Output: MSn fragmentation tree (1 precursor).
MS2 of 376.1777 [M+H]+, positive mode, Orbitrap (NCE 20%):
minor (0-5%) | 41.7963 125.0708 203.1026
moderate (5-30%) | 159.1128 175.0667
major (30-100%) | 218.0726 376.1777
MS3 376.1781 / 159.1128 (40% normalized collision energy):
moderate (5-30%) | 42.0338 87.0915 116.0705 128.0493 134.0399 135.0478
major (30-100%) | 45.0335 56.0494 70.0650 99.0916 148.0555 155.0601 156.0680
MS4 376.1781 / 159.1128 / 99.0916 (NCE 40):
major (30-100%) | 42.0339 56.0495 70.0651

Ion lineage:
C18H23FN5O3+, minus C11H8FN3O gives C7H15N2O2+, minus C2H4O2 gives C5H11N2+
FORMULA: C18H22FN5O3
SMILES: COCC(=O)N1CCN(C(=O)NCc2ccc(-n3ccnc3)c(F)c2)CC1
